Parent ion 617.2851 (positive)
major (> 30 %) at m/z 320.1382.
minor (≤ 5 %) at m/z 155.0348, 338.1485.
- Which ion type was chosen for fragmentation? [2M+Na]+
- neutral_monoisotopic_mass: 297.1477
- Chemical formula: C17H19N3O2
- Instrument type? Bruker timsTOF Pro 2
- Which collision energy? 20/40/60 eV combined
- CCS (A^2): 250.2
